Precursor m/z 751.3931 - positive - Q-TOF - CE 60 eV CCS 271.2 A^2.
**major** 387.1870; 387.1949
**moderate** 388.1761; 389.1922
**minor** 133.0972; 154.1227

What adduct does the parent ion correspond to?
[2M+Na]+
Deduce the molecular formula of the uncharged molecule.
C20H24N6O
Can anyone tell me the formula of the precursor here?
C40H48N12NaO2+
Anyone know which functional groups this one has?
urea; piperidine; pyrimidine
Name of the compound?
4-{[4,5'-bipyrimidin]-2-yl}-N-(cyclohex-3-en-1-yl)piperidine-1-carboxamide
Propose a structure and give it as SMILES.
O=C(NC1CC=CCC1)N1CCC(c2nccc(-c3cncnc3)n2)CC1
